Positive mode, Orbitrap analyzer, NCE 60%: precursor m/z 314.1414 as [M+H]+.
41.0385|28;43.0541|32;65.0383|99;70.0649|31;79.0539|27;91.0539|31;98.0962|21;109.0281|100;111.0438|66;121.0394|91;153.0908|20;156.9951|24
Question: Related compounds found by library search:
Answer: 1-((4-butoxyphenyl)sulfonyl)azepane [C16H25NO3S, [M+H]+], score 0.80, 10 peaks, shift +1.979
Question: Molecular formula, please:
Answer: C15H23NO4S
Question: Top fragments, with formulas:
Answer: 91.0539 C7H7+; 70.0649 C4H8N+; 65.0383 C5H5+; 43.0541 C3H7+; 41.0385 C3H5+
Question: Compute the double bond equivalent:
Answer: 5
Question: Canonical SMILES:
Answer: CCCOc1ccc(S(=O)(=O)N2CC(C)OC(C)C2)cc1
